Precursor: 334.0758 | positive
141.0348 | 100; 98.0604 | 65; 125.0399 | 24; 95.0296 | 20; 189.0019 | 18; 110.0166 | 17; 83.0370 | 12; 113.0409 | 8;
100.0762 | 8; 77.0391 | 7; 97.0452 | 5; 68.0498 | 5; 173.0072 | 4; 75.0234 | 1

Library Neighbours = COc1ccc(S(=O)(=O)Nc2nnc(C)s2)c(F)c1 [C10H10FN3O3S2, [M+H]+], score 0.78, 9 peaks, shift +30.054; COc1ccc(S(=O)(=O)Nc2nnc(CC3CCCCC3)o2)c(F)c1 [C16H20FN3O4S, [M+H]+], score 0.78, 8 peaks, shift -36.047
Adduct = [M+H]+
Neutral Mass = 333.0682
Candidate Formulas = C13H16FNO6S (+0.9 ppm), C8H18Cl2FN7S (-6.1 ppm), C9H16FNO11 (-6.7 ppm); 75 CHNOPSFCl formulas within 10 ppm
Formula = C13H16FNO6S
Precursor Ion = C13H17FNO6S+
Fragments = 189.0019 C7H6FO3S+, 125.0399 C7H6FO+, 110.0166 C6H3FO+, 100.0762 C5H10NO+, 98.0604 C5H8NO+, 95.0296 C6H4F+, 83.0370 C4H5NO+, 77.0391 C6H5+
Smiles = COc1ccc(S(=O)(=O)N2CCC(OC)(C(=O)O)C2)c(F)c1
Instrument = Bruker timsTOF Pro 2
Collision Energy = 40 eV
Ccs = 167.2
